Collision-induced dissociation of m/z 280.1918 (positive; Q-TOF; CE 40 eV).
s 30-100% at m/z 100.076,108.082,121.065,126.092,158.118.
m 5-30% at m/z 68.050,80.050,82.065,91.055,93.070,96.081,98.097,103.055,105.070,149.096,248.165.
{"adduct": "[M+H]+", "formula": "C16H25NO3", "smiles": "CCc1cccc(OCCN2CC(OC)CC2CO)c1"}
